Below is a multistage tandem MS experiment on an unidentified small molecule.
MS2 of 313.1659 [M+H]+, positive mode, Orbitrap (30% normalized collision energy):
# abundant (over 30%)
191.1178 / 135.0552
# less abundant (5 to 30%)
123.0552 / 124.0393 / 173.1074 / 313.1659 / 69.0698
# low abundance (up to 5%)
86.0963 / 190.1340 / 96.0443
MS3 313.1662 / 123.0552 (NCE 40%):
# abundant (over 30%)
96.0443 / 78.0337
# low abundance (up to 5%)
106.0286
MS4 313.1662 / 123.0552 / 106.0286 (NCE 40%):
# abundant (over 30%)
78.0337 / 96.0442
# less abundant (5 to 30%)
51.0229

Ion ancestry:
C17H21N4O2+, minus C11H14N2O gives C6H7N2O+, minus H3N gives C6H4NO+
Question: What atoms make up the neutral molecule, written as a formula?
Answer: C17H20N4O2
Question: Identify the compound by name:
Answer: N,N'-pentane-1,5-diyldipyridine-2-carboxamide
Question: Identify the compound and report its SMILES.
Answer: O=C(NCCCCCNC(=O)c1ccccn1)c1ccccn1
